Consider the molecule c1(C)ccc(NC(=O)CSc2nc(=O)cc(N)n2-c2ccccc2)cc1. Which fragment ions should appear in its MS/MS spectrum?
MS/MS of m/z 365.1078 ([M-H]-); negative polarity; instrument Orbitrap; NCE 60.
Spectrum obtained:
mass/charge,rel. int.
41.998,0.07
65.998,1.00
72.975,0.10
106.066,0.06
117.045,0.79
131.061,0.04
180.048,0.08
